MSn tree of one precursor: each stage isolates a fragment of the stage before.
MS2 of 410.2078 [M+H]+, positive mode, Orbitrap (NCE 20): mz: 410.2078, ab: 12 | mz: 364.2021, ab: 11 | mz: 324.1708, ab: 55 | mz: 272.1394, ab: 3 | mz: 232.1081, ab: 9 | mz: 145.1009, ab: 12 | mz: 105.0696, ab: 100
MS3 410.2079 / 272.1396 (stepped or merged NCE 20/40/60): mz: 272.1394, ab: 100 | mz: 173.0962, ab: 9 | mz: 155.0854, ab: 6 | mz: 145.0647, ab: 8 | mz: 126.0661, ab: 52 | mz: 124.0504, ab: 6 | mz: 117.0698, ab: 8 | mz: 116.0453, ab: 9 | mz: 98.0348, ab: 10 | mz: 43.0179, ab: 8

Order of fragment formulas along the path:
C23H28N3O4+, minus C8H10O2 gives C15H18N3O2+
formula: C23H27N3O4
smiles: C(=O)(O)C(C)(C)Oc1ccc(CCCc2nn(Cc3ccc(C)cc3)c(=O)[nH]2)cc1
